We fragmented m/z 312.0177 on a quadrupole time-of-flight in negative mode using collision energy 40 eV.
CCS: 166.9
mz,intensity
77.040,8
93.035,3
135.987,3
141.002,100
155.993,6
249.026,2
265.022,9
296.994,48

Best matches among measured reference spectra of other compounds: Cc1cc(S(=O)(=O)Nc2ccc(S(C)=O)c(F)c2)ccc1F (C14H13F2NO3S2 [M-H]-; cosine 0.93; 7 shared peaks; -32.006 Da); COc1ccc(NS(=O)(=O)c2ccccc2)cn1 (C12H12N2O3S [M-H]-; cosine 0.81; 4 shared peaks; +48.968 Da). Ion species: [M-H]-. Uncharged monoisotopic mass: 313.0243. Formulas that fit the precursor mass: C13H12FNO3S2 (+2.3 ppm), C10H17Cl2N3S2 (+2.8 ppm), C8H10F3N5OS2 (-9.3 ppm); 71 CHNOPSFCl formulas within 10 ppm. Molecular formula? C13H12FNO3S2. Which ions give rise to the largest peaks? 296.994 C12H8FNO3S2-; 155.993 C6H3FNOS-; 141.002 C6H5O2S-; 135.987 C6H2NOS-. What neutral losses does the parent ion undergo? CH3 (a methyl radical) to 296.994. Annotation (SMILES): CS(=O)c1ccc(NS(=O)(=O)c2ccccc2)cc1F.
